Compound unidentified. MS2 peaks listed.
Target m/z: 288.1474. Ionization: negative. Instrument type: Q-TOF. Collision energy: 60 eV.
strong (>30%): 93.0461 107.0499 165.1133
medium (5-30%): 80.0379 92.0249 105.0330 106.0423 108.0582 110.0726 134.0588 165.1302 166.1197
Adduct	[M-H]-
Formula	C14H19N5O2
Smiles	CN1CCN(C(=O)NCc2ccoc2)CC1c1ncc[nH]1
